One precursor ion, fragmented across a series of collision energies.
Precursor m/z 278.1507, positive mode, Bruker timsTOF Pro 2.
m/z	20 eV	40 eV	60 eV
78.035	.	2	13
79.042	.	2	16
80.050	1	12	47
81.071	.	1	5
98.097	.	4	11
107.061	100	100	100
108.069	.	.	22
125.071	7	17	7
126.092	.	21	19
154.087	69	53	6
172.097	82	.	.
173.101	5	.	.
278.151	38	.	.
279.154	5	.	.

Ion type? [M+H]+
List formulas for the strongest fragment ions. 154.087 C8H12NO2+, 126.092 C7H12NO+, 125.071 C6H9N2O+, 108.069 C6H8N2+, 107.061 C6H7N2+, 98.097 C6H12N+, 80.050 C5H6N+, 79.042 C5H5N+
Identify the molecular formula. C14H19N3O3
Q: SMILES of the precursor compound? O=C1NCCCCC1CC(=O)Nc1cnccc1CO
Name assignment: N-[4-(hydroxymethyl)pyridin-3-yl]-2-(2-oxoazepan-3-yl)acetamide
